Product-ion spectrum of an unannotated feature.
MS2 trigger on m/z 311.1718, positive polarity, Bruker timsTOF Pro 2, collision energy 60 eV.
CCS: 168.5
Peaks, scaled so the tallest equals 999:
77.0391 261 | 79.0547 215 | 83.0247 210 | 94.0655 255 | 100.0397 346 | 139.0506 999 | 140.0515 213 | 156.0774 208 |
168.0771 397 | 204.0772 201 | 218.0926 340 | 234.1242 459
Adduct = [M+H]+
Fragments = 234.1242 C12H16N3O2+, 168.0771 C7H10N3O2+, 139.0506 C6H7N2O2+
Formula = C14H22N4O4
Smiles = CNC(=O)CC1(O)CCCN(c2nc(OC)cc(OC)n2)C1
